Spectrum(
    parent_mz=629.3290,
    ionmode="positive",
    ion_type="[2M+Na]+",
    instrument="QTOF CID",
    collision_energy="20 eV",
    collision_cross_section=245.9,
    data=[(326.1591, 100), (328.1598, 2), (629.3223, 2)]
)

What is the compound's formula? C15H21N5O2
